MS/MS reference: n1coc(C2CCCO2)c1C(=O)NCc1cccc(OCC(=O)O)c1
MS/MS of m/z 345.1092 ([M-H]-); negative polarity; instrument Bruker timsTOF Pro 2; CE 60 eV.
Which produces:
[148.040,0.12] / [138.056,1.00] / [123.056,0.28] / [122.061,0.30] / [110.025,0.14] / [108.045,0.18] / [106.042,0.23] / [93.035,0.11]
Collision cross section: 261.1
